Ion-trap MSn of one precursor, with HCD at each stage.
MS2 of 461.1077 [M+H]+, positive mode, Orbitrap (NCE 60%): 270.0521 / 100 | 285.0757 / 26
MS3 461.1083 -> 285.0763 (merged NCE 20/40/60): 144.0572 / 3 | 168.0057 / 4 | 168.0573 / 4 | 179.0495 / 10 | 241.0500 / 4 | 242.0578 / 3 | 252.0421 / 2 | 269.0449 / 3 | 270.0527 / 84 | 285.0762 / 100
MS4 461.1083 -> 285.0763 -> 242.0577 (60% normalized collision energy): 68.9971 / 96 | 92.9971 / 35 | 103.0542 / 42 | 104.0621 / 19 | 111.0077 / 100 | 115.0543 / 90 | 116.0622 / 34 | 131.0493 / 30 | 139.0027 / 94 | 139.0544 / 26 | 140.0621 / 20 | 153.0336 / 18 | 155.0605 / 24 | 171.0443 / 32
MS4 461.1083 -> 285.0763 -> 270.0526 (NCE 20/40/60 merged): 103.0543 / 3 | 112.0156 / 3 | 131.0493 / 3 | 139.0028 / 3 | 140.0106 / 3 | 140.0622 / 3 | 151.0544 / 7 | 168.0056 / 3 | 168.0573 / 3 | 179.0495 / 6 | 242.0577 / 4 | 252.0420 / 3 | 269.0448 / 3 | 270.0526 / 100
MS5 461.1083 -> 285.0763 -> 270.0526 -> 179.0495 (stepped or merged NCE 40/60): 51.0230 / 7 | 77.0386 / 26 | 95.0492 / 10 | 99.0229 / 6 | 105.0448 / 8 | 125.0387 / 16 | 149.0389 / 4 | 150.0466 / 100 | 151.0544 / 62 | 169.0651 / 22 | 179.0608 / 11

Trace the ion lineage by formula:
C22H21O11+ -(C6H8O6)-> C16H13O5+ -(C2H3O)-> C14H10O4+
C22H21O11+ -(C6H8O6)-> C16H13O5+ -(CH3)-> C15H10O5+
FORMULA: C22H20O11
CLASS: Flavonoid glycosides
SMILES: COc1c(OC2OC(C(=O)O)C(O)C(O)C2O)cc(O)c2c(=O)cc(-c3ccccc3)oc12
NAME: Wogonoside
MAIN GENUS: Scutellaria
